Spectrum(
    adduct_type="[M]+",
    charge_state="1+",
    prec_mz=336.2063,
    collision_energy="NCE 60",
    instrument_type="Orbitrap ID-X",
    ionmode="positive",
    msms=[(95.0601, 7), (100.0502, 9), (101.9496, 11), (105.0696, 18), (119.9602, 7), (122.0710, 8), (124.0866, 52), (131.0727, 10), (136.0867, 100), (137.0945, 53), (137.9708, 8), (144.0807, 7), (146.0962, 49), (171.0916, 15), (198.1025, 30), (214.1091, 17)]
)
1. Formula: C19H24N6
2. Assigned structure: C1CCCc2nnc(CNc3cnn(-c4cc(C)ccc4C)c3C)n21
